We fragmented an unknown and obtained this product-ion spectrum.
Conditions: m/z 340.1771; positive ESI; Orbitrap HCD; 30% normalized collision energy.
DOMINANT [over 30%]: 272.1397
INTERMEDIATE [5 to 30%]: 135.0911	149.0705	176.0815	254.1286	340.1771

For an [M+H]+ ion, the uncharged species has mass 340.1771 - 1.0073 = 339.1698 Da.
How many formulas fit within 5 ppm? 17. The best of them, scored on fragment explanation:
C9H23FN9O2P +0.6 ppm, 89%
C18H21N5O2 +0.9 ppm, 100%
C13H22ClN9 +3.4 ppm, 94%
Formula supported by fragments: C18H21N5O2, +0.9 ppm, RDBE 11.
Product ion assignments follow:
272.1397 C15H18N3O2+, loss of C3H4N2
254.1286 C15H16N3O+, loss of C3H6N2O
176.0815 C9H10N3O+, loss of C9H12N2O
149.0705 C8H9N2O+, loss of C10H13N3O
135.0911 C8H11N2+, loss of C10H11N3O2
Product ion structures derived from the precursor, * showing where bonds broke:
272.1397 *CC1CC(O)C(Nc2ncnc3c(OC)cccc23)C1
254.1286 *CC1CC(*)C(Nc2ncnc3c(OC)cccc23)C1
176.0815 *Nc1ncnc2c(OC)cccc12
149.0705 *CC(CC(*)O)Cn1ccnc1
Note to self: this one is c1(NC2CC(Cn3ccnc3)CC2O)ncnc2c(OC)cccc12, C18H21N5O2.
